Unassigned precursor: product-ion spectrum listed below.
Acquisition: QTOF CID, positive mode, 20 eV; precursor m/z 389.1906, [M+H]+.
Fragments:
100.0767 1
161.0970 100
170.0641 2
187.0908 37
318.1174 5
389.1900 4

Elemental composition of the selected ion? C21H29N2O3S+. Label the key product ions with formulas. 318.1174 C17H20NO3S+, 187.0908 C8H15N2OS+, 161.0970 C11H13O+. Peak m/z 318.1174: C17H20NO3S+. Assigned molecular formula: C21H28N2O3S. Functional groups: amide; methoxy; thioether; benzene ring. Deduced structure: COc1ccc2c(c1)CCCC2CC(=O)N1CSCC1C(=O)NCC1CC1. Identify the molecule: N-(cyclopropylmethyl)-3-[2-(6-methoxy-1,2,3,4-tetrahydronaphthalen-1-yl)acetyl]-1,3-thiazolidine-4-carboxamide.
